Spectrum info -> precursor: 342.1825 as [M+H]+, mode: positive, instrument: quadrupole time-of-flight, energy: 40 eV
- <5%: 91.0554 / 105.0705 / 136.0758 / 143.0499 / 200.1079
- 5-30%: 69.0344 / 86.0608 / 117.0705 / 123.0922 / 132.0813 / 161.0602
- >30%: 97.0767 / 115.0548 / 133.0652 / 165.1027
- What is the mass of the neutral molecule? 341.1739
- MolecularFormula: C19H23N3O3
- For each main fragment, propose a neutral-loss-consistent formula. 165.1027 C9H13N2O+, 133.0652 C9H9O+, 115.0548 C9H7+, 97.0767 C5H9N2+, 86.0608 C4H8NO+
- Give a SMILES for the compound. Cc1cc(C)n(C(C)CC(=O)NC2CC(C(=O)O)c3ccccc32)n1
